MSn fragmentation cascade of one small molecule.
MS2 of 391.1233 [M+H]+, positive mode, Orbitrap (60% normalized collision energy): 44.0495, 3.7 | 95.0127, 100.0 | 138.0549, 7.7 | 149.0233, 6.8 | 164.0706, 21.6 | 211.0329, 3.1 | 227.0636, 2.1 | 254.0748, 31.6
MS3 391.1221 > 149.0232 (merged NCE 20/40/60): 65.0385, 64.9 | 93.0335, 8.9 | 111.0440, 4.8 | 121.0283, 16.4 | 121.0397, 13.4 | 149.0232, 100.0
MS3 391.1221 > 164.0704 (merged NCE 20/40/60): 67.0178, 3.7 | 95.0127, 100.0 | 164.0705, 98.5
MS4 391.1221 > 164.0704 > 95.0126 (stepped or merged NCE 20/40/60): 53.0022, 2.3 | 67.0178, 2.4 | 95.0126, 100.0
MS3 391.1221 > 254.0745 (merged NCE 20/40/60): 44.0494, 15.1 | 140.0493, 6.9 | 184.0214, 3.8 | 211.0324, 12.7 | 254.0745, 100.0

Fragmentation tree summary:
C21H19N4O2S+ -(C12H9N3S)-> C9H10NO2+ -(C4H7N)-> C5H3O2+
C21H19N4O2S+ -(C7H7NO2)-> C14H12N3S+
{"formula": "C21H18N4O2S", "smiles": "N1(C(=O)c2ccco2)CCN(c2ncnc3scc(-c4ccccc4)c23)CC1"}
